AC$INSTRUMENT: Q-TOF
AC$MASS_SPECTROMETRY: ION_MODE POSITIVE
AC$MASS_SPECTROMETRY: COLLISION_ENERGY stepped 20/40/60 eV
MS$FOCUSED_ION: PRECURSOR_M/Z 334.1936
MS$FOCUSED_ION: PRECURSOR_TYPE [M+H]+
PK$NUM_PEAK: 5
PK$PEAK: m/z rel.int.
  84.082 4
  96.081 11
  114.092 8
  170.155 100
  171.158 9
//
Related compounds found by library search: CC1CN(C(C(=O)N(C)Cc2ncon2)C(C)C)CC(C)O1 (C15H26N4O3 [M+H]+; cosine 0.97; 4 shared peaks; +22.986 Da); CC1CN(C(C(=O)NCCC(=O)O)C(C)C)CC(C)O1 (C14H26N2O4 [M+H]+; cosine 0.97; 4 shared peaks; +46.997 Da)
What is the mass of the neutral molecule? 333.1853
Which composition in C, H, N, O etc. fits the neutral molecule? C18H24FN3O2
Composition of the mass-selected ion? C18H25FN3O2+
Assign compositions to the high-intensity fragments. 170.155 C10H20NO+, 114.092 C6H12NO+, 96.081 C6H10N+, 84.082 C5H10N+
Compound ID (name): 4-{2-[5-(2-fluorophenyl)-1,3,4-oxadiazol-2-yl]piperidin-1-yl}-2-methylbutan-2-ol
Structure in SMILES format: CC(C)(O)CCN1CCCCC1c1nnc(-c2ccccc2F)o1
